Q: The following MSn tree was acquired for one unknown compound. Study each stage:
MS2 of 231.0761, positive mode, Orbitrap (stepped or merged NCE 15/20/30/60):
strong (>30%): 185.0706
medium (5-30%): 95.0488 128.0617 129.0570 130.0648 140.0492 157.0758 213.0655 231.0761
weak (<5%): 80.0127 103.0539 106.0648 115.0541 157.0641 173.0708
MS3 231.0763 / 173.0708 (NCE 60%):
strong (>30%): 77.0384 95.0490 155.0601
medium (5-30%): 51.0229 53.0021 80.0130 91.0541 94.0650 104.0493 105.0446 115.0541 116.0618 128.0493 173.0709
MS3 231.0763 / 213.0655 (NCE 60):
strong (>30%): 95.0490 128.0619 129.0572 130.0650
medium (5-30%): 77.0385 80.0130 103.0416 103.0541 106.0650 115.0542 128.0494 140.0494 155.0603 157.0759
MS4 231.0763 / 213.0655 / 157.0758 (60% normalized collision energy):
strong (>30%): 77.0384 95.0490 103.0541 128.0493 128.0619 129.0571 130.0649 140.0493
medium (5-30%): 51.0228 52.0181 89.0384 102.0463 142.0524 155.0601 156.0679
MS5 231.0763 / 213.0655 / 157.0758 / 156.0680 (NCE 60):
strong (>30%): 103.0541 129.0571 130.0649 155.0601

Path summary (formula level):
C12H11N2O3+, minus C2H2O2 gives C10H9N2O+
C12H11N2O3+, minus H2O gives C12H9N2O2+, minus C2O2 gives C10H9N2+, minus H gives C10H8N2+
ADDUCT	[M+H]+
FORMULA	C12H10N2O3
SMILES	O=C(O)Cn1nc(-c2ccccc2)ccc1=O
